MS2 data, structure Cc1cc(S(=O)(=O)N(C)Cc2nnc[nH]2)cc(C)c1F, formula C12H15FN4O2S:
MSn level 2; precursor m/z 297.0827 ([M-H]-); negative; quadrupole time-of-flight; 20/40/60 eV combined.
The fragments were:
- MINOR (<5%): 93.997 [CH4NO2S-], 123.061 [C8H8F-], 187.023 [C8H8FO2S-]
- INTERMEDIATE (5-30%): 297.083 [C12H14FN4O2S-], 152.088
- DOMINANT (>30%): 216.050 [C9H11FNO2S-]
CCS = 162.0
